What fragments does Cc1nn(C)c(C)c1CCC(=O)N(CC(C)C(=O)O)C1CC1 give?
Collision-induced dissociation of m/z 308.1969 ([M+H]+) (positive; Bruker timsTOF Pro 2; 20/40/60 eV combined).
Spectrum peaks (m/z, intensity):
111.0928 2 C6H11N2+
123.0925 100 C7H11N2+
137.1083 2 C8H13N2+
144.1030 11 C7H14NO2+
165.1034 14 C9H13N2O+
183.1137 6
308.1978 51 C16H26N3O3+
